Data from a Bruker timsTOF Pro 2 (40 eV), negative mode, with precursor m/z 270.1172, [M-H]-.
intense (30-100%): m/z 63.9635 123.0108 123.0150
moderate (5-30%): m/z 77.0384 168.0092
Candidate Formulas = C13H21NO3S (+1.0 ppm), C11H23F2NS2 (+1.8 ppm), C10H22FNO4S (-3.2 ppm), C7H22N5O2PS (+4.8 ppm); 18 CHNOPSFCl formulas within 10 ppm
Formula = C13H21NO3S
Groups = methoxy; sulfonamide; benzene ring
Smiles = COCCS(=O)(=O)NC(c1ccccc1)C(C)C
